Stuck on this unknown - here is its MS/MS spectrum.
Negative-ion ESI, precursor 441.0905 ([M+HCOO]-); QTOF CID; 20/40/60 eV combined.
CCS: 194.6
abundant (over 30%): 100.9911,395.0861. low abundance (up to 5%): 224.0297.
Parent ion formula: C19H20Cl2FN4O3-. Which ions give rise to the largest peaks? 395.0861 C18H18Cl2FN4O-; 224.0297 C11H8ClFNO-; 100.9911 C3H2ClN2-. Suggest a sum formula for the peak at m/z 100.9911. C3H2ClN2-. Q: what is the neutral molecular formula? C18H19Cl2FN4O. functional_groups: urea, benzene ring, pyrrolidine, pyrazole, aryl fluoride, aryl chloride. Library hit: 3-(4-chloro-1H-pyrazol-1-yl)-N-{[1-(2-chloro-4-fluorophenyl)cyclopropyl]methyl}pyrrolidine-1-carboxamide. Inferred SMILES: c1(C2(CNC(=O)N3CCC(n4cc(Cl)cn4)C3)CC2)ccc(F)cc1Cl.
